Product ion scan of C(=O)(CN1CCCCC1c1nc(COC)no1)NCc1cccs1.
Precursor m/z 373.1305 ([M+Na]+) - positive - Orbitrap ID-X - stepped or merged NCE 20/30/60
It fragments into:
94.0649 3 C6H8N+
96.0803 53 C6H10N+
97.0102 53 C5H5S+
169.0046 8
237.1054 56 C12H17N2OS+
259.0872 37 C12H16N2NaOS+
373.1307 100 C16H22N4NaO3S+
